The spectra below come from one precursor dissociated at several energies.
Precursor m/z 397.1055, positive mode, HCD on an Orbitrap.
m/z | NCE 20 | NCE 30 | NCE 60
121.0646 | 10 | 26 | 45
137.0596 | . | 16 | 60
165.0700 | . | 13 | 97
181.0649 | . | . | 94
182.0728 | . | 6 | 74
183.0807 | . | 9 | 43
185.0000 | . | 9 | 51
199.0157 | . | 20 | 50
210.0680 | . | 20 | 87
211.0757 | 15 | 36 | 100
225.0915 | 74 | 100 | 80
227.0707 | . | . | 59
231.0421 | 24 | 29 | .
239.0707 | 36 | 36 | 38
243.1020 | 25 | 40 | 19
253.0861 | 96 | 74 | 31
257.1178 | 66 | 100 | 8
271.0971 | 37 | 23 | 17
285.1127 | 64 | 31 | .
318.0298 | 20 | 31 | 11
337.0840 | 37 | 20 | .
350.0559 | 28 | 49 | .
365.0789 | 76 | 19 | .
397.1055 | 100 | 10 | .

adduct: [M+H]+
formula: C18H21O8P
class: Phenylpropanoids and polyketides / Stilbenes
name: Fosbretabulin
smiles: COc1ccc(C=Cc2cc(OC)c(OC)c(OC)c2)cc1OP(=O)(O)O
